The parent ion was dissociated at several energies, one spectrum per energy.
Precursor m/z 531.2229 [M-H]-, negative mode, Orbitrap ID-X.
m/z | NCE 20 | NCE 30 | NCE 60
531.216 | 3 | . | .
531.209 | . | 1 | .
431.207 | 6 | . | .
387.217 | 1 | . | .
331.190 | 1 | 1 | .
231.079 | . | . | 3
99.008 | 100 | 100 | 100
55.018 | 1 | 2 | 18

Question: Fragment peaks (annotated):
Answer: 99.008 C4H3O3-, 55.018 C3H3O-
Question: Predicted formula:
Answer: C28H36O10
Question: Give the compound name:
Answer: Dehydroandrographolide succinate
Question: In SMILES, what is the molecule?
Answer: C=C1CCC2C(C)(COC(=O)CCC(=O)O)C(OC(=O)CCC(=O)O)CCC2(C)C1C=CC1=CCOC1=O
